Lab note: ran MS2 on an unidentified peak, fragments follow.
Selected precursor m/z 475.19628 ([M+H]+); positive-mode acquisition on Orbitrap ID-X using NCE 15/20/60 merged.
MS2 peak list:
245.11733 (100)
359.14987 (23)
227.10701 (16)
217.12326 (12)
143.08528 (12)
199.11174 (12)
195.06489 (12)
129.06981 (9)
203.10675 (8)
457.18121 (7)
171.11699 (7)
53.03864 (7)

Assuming [M+H]+, subtracting the adduct gives 475.19628 - 1.0073 = 474.1890 Da for the neutral.
Of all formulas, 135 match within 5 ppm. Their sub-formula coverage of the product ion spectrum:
C25H30O9 0.0 ppm, 97%
C19H23FN10O4 +0.5 ppm, 97%
C20H27N8O4P -0.6 ppm, 97%
C21H27ClN8O3 -1.0 ppm, 97%
C18H30N6O7S -1.4 ppm, 97%
Coverage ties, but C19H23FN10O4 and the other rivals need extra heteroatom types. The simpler C25H30O9 is right (0.0 ppm; RDBE 11).
Peak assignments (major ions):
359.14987 C20H23O6+, loss of C5H8O3
245.11733 C15H17O3+, loss of C10H14O6
227.10701 C15H15O2+, loss of C10H16O7
217.12326 C14H17O2+, loss of C11H14O7
143.08528 C11H11+, loss of C14H20O9
These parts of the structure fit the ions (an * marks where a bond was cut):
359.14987 *CC(=CCO)C(=O)OC1CC(=C)C2CC(=O)C(C)C2C2OC(=O)C(=C)C12
245.11733 *C1CC(=C)C2CC(=O)C(C)C2C2OC(=O)C(=C)C12
Candidate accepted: OCC=C(C)C(=O)OCC(=CCO)C(=O)OC1CC(=C)C2CC(=O)C(C)C2C2OC(=O)C(=C)C12, C25H30O9.
State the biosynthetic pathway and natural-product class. Terpenoids / Sesquiterpenoids
Family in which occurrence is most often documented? Asteraceae
